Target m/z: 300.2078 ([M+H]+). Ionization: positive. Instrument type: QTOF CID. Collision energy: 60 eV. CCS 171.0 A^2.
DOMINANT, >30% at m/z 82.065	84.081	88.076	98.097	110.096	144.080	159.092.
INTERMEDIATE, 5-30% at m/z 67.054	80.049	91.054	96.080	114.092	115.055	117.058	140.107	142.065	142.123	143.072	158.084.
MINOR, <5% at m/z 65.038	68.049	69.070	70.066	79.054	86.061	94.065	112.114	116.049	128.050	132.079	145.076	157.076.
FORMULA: C18H25N3O
SMILES: COCCN1CCC(Nc2ccnc3ccc(C)cc23)CC1
